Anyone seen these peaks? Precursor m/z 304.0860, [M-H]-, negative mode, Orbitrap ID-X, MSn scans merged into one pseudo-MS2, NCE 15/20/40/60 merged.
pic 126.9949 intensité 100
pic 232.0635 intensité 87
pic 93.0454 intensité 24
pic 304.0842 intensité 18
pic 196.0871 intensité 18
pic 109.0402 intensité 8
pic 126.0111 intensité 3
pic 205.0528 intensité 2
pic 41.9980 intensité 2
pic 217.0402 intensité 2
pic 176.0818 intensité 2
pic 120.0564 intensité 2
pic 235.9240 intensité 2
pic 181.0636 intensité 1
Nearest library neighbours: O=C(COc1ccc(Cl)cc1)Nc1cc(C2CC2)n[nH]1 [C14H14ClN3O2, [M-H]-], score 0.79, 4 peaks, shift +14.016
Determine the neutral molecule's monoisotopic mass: 305.0931
Based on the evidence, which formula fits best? C15H16ClN3O2
Precursor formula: C15H15ClN3O2-
Product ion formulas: 126.9949 C6H4ClO-, 93.0454 C5H5N2-
For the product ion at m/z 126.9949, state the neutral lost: C9H11N3O
Informative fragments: 41.9980 = cyanate
Any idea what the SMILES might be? Cc1cc(CNC(=O)C(C)Oc2cccc(Cl)c2)ncn1
What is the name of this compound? 2-(3-chlorophenoxy)-N-[(6-methylpyrimidin-4-yl)methyl]propanamide
